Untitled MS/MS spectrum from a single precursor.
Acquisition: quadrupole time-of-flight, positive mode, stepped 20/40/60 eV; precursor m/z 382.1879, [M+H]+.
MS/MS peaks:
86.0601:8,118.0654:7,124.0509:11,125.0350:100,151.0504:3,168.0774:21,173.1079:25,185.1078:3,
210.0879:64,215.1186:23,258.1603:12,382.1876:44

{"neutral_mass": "381.1801", "precursor_ion": "C20H24N5O3+", "fragments": "215.1186 C13H15N2O+, 210.0879 C9H12N3O3+, 173.1079 C11H13N2+, 168.0774 C7H10N3O2+, 125.0350 C5H5N2O2+", "formula": "C20H23N5O3", "rdbe": "12", "smiles": "Cc1n[nH]c(C(=O)N2CCOCC2c2c(C)nn(-c3ccccc3)c2C)c1O"}
